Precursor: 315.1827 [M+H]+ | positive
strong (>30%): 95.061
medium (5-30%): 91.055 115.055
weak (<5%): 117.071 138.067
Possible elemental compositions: C17H22N4O2 (+3.7 ppm), C12H22F4N4O (+7.8 ppm), C12H20F2N8 (-7.9 ppm); 26 CHNOPSFCl formulas within 10 ppm. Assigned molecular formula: C17H22N4O2. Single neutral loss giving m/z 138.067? C11H15NO. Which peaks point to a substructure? 91.055 = benzyl/tropylium. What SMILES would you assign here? Cn1ccnc1CNC(=O)N1CCOC(Cc2ccccc2)C1. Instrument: Bruker timsTOF Pro 2. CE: 60 eV. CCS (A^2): 177.7.
